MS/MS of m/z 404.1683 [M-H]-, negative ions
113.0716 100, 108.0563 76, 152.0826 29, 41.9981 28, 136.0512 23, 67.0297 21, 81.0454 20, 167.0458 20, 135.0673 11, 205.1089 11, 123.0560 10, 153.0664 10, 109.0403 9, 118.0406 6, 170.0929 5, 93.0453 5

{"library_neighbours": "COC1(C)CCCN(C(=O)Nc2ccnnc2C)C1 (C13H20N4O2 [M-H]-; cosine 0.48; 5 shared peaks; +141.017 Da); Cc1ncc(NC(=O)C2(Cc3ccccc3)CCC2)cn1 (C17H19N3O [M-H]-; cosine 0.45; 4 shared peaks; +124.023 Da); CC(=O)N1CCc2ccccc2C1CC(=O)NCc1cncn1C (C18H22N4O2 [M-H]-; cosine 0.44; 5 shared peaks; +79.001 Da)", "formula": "C17H23N7O5", "fragments": "167.0458 C7H7N2O3-, 152.0826 C7H10N3O-, 136.0512 C6H6N3O-, 113.0716 C5H9N2O-, 108.0563 C5H6N3-, 81.0454 C4H5N2-, 67.0297 C3H3N2-, 41.9981 CNO-", "diagnostic_ions": "41.9981 = cyanate", "class": "Organic acids and derivatives > Carboxylic acids and derivatives > Amino acids, peptides, and analogues", "groups": "amide; imide; urea; pyrrolidine; imidazole", "smiles": "CN1C(=O)CC(C(=O)NC(Cc2cnc[nH]2)C(=O)N2CCCC2C(N)=O)NC1=O", "name": "Taltirelin", "instrument": "Orbitrap ID-X", "collision_energy": "NCE 60"}
